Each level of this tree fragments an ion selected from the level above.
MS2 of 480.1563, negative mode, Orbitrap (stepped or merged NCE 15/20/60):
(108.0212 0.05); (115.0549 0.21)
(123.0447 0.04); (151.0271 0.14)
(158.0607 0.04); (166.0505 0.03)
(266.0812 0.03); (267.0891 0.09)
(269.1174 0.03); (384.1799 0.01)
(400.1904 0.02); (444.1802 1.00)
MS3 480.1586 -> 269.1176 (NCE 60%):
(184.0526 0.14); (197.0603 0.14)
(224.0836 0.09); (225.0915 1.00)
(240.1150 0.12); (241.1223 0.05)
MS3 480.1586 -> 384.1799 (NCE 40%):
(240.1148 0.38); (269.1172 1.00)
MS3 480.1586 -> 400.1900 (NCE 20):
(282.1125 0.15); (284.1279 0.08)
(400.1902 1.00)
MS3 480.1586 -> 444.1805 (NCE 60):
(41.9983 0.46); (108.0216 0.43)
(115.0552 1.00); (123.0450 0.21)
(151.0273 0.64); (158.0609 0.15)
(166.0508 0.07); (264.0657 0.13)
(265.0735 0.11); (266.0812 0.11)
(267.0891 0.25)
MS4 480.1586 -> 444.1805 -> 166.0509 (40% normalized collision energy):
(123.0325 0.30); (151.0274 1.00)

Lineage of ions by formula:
C27H27ClNO5- -(C10H10ClNO2)-> C17H17O3-
C27H27ClNO5- -(CHClO2)-> C26H26NO3-
C27H27ClNO5- -(ClH)-> C27H26NO5- -(C19H18O2)-> C8H8NO3-
Name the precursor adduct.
[M+Cl]-
Proposed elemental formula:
C27H27NO5
Structural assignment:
COc1ccc(C(=O)NC2(C(=O)O)Cc3ccccc3C2)cc1OCCc1cccc(C)c1
